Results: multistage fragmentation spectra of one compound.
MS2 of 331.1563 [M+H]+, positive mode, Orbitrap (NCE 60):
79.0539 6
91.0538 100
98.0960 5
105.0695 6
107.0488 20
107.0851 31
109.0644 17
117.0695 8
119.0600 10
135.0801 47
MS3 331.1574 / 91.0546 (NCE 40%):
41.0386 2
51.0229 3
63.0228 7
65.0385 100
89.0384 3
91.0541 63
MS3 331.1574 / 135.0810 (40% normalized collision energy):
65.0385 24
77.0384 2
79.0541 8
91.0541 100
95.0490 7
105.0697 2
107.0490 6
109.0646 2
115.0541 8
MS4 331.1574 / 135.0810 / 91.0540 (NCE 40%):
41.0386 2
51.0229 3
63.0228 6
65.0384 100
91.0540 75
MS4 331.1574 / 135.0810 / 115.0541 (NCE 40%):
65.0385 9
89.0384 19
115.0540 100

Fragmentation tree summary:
C19H24ClN2O+, minus C12H17ClN2O gives C7H7+
C19H24ClN2O+, minus C10H13ClN2 gives C9H11O+, minus C2H4O gives C7H7+
C19H24ClN2O+, minus C10H13ClN2 gives C9H11O+, minus H4O gives C9H7+
What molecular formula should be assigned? C19H23ClN2O
Canonical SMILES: CCOc1ccccc1CN1CCN(c2ccc(Cl)cc2)CC1
Name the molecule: 1-(4-chlorophenyl)-4-(2-ethoxybenzyl)piperazine
